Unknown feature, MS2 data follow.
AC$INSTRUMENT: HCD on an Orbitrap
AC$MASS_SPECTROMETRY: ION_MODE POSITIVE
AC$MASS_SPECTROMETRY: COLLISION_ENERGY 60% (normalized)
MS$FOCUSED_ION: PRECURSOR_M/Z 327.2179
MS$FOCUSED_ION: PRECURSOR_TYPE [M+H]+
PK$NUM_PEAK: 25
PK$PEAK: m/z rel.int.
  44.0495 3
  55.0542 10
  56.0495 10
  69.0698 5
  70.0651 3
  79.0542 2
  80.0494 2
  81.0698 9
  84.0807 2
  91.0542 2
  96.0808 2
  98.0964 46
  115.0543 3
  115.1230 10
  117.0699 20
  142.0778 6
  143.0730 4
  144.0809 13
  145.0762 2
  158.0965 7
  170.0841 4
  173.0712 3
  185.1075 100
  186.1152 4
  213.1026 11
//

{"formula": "C19H26N4O", "smiles": "Cc1cc(C)n(-c2ccc(CC(=O)N3CC(CN)CC3C)cc2)n1"}
